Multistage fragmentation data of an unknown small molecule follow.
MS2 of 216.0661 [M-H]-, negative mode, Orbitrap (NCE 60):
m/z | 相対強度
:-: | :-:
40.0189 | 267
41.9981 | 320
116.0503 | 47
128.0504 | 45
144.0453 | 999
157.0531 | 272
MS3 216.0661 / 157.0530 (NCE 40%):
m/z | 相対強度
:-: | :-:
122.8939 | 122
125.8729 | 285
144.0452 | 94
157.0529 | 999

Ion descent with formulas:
C12H10NO3-, minus C2H3O2 gives C10H7NO-
formula	C12H11NO3
smiles	CC(C(=O)O)n1ccc2ccccc2c1=O
